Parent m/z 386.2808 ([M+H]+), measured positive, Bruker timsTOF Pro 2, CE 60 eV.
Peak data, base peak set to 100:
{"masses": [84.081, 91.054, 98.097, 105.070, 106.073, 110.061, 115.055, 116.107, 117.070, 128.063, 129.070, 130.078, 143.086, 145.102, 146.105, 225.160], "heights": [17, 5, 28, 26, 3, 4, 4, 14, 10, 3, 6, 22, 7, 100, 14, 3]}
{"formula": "C23H35N3O2", "name": "N-(7-methyl-1,2,3,4-tetrahydronaphthalen-1-yl)-4-[2-(pyrrolidin-1-yl)ethoxy]piperidine-1-carboxamide", "smiles": "Cc1ccc2c(c1)C(NC(=O)N1CCC(OCCN3CCCC3)CC1)CCC2"}
